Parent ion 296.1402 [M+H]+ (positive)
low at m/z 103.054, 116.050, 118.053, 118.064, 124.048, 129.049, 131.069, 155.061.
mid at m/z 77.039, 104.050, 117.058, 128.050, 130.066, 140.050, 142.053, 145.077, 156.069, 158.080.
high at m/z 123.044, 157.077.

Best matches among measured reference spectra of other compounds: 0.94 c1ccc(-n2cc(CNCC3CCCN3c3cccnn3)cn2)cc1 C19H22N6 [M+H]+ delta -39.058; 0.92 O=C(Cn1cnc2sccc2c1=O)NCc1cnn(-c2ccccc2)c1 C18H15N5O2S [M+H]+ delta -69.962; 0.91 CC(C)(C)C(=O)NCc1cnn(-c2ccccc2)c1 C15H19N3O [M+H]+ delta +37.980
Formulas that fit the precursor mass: C12H20F3N3S (-0.3 ppm), C17H17N3O2 (+2.9 ppm), C14H21ClF3N (+5.0 ppm), C13H23ClFNO3 (-7.2 ppm), C12H17F4N3O (+7.3 ppm); 22 CHNOPSFCl formulas within 10 ppm
Formula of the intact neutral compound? C17H17N3O2
Product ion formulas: 157.077 C10H9N2+, 128.050 C9H6N+, 123.044 C7H7O2+
SMILES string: CCc1ccc(C(=O)NCc2cnn(-c3ccccc3)c2)o1
MS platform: Bruker timsTOF Pro 2
Which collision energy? 40 eV
Collision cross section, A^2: 178.3
